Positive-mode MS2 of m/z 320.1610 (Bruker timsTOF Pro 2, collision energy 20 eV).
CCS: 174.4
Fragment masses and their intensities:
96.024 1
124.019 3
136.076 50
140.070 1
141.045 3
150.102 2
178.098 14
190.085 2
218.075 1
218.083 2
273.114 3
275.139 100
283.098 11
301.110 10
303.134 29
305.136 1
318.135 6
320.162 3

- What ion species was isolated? [M+H]+
- Monoisotopic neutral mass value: 319.1532
- Possible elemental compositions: C16H21N3O4 (+1.6 ppm), C9H18F5N7 (-2.1 ppm), C14H23F2N3OS (+2.3 ppm), C15H26ClNO4 (-4.1 ppm), C15H24F2NO2P (+7.7 ppm); 30 CHNOPSFCl formulas within 10 ppm
- Determine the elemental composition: C16H21N3O4
- Elemental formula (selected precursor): C16H22N3O4+
- Which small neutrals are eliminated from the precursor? H3N (ammonia) to 303.134, CH3NO (formamide (or NH3 + CO)) to 275.139
- Ring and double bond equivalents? 8
- Structure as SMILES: COc1ccccc1N1CC(C(=O)NC(C)(C)C(N)=O)CC1=O
- Can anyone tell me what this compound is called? 2-{[1-(2-methoxyphenyl)-5-oxopyrrolidin-3-yl]formamido}-2-methylpropanamide
